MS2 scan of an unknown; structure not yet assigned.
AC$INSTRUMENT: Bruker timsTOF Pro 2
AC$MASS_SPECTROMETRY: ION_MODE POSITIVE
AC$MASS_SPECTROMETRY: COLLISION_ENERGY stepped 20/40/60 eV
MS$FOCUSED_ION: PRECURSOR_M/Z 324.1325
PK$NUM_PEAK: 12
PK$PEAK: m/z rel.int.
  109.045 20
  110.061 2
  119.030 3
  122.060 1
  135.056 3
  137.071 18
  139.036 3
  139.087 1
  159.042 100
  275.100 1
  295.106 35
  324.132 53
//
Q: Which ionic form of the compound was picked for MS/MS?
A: [M+H]+
Q: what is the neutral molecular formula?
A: C16H16F3N3O
Q: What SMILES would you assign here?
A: O=c1c2c(ncn1Cc1cccc(C(F)(F)F)c1)CCNCC2
